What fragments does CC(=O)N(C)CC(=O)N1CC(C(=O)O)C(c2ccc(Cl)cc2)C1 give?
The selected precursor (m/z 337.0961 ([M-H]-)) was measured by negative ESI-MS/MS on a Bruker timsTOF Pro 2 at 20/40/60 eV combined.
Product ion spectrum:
337.098 100 C16H18ClN2O4-
293.107 11 C15H18ClN2O2-
251.095 7 C13H16ClN2O-
224.049 75 C11H11ClNO2-
151.032 94 C9H8Cl-
129.067 68 C5H9N2O2-
87.057 31 C3H7N2O-
